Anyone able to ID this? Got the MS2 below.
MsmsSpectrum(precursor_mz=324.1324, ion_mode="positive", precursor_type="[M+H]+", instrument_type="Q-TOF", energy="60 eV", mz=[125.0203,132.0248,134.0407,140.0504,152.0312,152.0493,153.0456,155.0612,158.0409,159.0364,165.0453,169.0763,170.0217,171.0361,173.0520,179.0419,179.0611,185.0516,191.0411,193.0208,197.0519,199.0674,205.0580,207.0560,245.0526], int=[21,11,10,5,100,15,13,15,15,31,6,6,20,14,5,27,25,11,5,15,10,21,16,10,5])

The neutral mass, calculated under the [M+H]+ assumption, is 324.1324 - 1.0073 = 323.1251 Da.
There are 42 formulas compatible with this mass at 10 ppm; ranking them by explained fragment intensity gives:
C16H16F3N3O +1.8 ppm, 86%
C19H15F2N3 +5.3 ppm, 82%
C16H19F2N3S -5.1 ppm, 69%
C9H13F4N9 +6.6 ppm, 65%
Since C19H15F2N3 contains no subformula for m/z 170.0217, and C16H16F3N3O yields C8H3F3N+, the latter is preferred.
Preferred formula C16H16F3N3O -- +1.8 ppm, RDBE 9, strongest fragment support.
Identify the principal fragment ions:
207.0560 C13H7N2O+, loss of C3H10F3N
179.0419 C9H5F2N2+, loss of C7H12FNO
170.0217 C8H3F3N+, loss of C8H14N2O
152.0493 C11H6N+, loss of C5H11F3N2O
132.0248 C8H3FN+, loss of C8H14F2N2O
Annotated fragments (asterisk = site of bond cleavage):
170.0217 *c1ccc(C(F)(F)F)c(C#N)c1
Best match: N#Cc1cc(NCC2CC(=O)N(C3CC3)C2)ccc1C(F)(F)F [C16H16F3N3O]
